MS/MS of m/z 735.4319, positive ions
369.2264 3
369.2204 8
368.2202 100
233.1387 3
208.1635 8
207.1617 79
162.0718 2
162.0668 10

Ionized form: [2M+H]+
Monoisotopic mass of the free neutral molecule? 367.2121
Write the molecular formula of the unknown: C19H25N7O
Write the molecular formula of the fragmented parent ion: C38H51N14O2+
Candidate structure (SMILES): Nc1nc(C2CC2)ncc1C(=O)N1CCC(c2nnc3n2CCCC3)CC1
Instrument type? Bruker timsTOF Pro 2
Which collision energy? 60 eV
CCS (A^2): 265.0
